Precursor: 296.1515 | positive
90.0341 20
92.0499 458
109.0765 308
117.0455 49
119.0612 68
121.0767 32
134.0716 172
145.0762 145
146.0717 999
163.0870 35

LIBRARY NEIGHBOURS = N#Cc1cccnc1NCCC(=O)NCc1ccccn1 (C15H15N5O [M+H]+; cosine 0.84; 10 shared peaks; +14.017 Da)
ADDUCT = [M+H]+
FORMULA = C16H17N5O
FRAGMENTS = 146.0717 C8H8N3+; 109.0765 C6H9N2+; 92.0499 C6H6N+
SMILES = c1cc(C)nc(NCCC(=O)NCc2ccccn2)c1C#N
INSTRUMENT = Bruker timsTOF Pro 2
COLLISION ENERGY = 40 eV
CCS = 174.1
